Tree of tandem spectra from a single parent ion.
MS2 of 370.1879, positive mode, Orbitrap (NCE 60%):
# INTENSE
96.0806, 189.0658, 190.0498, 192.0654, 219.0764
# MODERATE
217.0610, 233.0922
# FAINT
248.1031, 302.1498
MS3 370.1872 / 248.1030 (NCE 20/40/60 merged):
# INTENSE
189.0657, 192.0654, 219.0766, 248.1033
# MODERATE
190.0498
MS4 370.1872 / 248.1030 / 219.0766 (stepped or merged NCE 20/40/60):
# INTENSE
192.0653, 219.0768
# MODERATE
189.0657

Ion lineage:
C19H24N5O3+, minus C7H10N2 gives C12H14N3O3+, minus CH3N gives C11H11N2O3+
Q: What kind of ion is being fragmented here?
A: [M+H]+
Q: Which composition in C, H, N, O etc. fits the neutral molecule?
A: C19H23N5O3
Q: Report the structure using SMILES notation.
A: COc1cc2nc(CN3CCCC(n4ccnc4)C3)[nH]c(=O)c2cc1OC
